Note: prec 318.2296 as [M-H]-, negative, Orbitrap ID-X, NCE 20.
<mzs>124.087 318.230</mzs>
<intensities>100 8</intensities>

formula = C17H29N5O
smiles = CCc1cc(CNC(=O)NC2CCN(C3CCCC3)CC2)[nH]n1
